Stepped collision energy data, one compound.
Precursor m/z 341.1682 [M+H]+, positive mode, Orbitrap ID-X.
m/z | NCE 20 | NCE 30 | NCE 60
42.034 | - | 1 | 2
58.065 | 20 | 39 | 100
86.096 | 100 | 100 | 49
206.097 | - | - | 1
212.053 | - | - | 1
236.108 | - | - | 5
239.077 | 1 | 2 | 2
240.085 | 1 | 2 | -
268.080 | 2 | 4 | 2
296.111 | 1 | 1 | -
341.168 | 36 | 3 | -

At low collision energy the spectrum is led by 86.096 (C5H12N+); at high energy, 58.065 (C3H8N+) takes over.
formula	C20H24N2OS
class	Organoheterocyclic compounds > Benzothiazines > Phenothiazines
smiles	c12ccc(C(=O)CC)cc1N(CCCN(C)C)c1ccccc1S2
name	Propionylpromazine
